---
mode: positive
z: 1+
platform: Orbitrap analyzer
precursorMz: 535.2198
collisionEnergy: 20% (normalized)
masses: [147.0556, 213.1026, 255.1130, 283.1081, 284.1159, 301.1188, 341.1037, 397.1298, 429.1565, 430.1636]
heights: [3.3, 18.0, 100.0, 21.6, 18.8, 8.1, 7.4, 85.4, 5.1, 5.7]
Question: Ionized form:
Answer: [M+H]+
Question: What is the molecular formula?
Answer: C28H30N4O7
Question: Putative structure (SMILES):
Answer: CC(C)C(=O)OC1(CC(C(=O)OC)n2cnc3ccccc3c2=O)c2ccccc2N2C(=O)C(C)(C)N(O)C21
